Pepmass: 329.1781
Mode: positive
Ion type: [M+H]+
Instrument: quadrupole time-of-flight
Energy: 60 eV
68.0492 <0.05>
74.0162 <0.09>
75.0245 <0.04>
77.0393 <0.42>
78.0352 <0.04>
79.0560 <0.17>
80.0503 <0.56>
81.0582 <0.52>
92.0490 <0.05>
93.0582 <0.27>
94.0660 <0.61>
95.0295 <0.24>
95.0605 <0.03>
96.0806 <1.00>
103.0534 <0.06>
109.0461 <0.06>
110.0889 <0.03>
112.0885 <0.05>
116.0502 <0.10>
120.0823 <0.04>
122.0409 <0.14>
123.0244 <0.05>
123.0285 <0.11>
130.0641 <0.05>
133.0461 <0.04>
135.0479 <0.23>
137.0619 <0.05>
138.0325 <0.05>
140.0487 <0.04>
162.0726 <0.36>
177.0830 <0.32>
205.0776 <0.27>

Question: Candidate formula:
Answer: C18H21FN4O
Question: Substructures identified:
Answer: secondary amine; tertiary amine; benzene ring; piperidine; pyrrolidine; aryl fluoride
Question: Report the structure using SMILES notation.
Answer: CC1(c2nnc(-c3cccc(F)c3)o2)CN(CC23CNCC2C3)C1
